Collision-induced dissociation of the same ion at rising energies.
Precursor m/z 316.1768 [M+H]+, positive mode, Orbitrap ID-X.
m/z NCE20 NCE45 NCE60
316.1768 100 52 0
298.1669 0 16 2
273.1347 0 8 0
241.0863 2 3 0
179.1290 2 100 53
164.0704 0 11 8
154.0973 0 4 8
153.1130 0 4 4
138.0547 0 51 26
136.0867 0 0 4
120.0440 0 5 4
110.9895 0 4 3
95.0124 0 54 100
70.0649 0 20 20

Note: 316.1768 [C16H22N5O2+] is the top peak at low CE, replaced by 95.0124 [C5H3O2+] once the energy is high.
Question: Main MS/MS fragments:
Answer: 298.1669 C16H20N5O+, 179.1290 C9H15N4+, 164.0704 C9H10NO2+, 138.0547 C7H8NO2+, 95.0124 C5H3O2+, 70.0649 C4H8N+
Question: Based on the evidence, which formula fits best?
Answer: C16H21N5O2
Question: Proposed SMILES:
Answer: Cc1cc(N(C)C)nc(N2CCN(C(=O)c3ccco3)CC2)n1
